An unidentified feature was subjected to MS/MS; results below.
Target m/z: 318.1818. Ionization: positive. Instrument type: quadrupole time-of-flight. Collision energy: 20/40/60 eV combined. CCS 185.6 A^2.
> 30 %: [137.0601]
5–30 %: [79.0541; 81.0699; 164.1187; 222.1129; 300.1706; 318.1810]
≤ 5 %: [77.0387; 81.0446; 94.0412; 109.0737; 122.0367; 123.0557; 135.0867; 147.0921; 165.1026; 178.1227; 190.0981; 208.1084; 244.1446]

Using [M+H]+, the arithmetic 318.1818 - 1.0073 gives 317.1745 Da for M.
The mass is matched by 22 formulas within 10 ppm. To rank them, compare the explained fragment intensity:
C17H23N3O3 +1.8 ppm, 97%
C11H24N7O2P +5.1 ppm, 96%
C12H24ClN7O +4.5 ppm, 95%
C10H23N9OS -0.3 ppm, 94%
C10H20FN9O2 +6.7 ppm, 90%
C17H23N3O3 (+1.8 ppm, RDBE 8) gives the best fit to the product ions.
Formulas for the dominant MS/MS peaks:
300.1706 C17H22N3O2+, loss of water (H2O)
222.1129 C12H16NO3+, loss of C5H8N2
190.0981 C10H12N3O+, loss of C7H12O2
165.1026 C9H13N2O+, loss of C8H11NO2
164.1187 C9H14N3+, loss of C8H10O3
137.0601 C8H9O2+, loss of C9H15N3O
123.0557 C6H7N2O+, loss of C11H17NO2
81.0699 C6H9+, loss of C11H15N3O3
79.0541 C6H7+, loss of C11H17N3O3
Identified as C1(NC(=O)c2cc(C)c(CC)o2)CCOC1c1cnn(CC)c1 (molecular formula C17H23N3O3).
